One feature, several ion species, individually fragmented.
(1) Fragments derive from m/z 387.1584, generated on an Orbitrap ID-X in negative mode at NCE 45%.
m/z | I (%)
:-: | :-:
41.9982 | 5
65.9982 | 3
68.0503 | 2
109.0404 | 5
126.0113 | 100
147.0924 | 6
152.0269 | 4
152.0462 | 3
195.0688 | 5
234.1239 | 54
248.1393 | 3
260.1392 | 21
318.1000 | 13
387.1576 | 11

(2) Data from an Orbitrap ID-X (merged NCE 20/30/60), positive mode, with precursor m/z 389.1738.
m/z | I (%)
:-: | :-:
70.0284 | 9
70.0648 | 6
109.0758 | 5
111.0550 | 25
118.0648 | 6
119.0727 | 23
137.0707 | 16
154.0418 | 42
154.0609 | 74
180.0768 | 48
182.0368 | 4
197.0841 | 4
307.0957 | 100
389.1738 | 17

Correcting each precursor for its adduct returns 388.1657 from 387.1584 as [M-H]-; 388.1665 from 389.1738 as [M+H]+.
{"formula": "C20H25ClN4O2", "fragments": "from the [M+H]+ precursor, 307.0957 C14H16ClN4O2+; 180.0768 C8H10N3O2+; 154.0609 C6H8N3O2+; 154.0418 C8H9ClN+; 111.0550 C5H7N2O+", "smiles": "O=c1cc(N2CCN(c3cccc(Cl)c3)CC2)[nH]c(=O)n1C1CCCCC1"}
